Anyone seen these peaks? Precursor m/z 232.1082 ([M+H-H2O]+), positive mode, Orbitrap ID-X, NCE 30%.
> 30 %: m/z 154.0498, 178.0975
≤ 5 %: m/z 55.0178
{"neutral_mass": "249.1113", "formula": "C12H15N3O3", "rdbe": "7", "smiles": "Cc1cc(=O)n(CCC(=O)O)c2nn(C)c(C)c12"}
